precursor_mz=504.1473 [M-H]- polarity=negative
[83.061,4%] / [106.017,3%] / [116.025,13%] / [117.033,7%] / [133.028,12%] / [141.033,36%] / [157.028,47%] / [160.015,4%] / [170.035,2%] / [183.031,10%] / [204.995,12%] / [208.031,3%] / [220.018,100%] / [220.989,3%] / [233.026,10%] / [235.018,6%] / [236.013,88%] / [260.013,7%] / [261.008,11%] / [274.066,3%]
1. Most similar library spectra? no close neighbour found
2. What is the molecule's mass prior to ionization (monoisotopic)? 505.1544
3. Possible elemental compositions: C21H24FN7O5S (+0.4 ppm), C25H25F2NO8 (-0.5 ppm), C18H32ClNO13 (-3.2 ppm); 187 CHNOPSFCl formulas within 5 ppm
4. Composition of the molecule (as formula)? C21H24FN7O5S
5. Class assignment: Benzenoids > Benzene and substituted derivatives > Benzenesulfonyl compounds
6. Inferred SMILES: c1cc(S(C)(=O)=O)cc(F)c1Nc1ncnc(N2CCC(c3nc(C(C)C)no3)CC2)c1[N+](=O)[O-]
7. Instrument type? Orbitrap ID-X
8. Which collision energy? NCE 45%
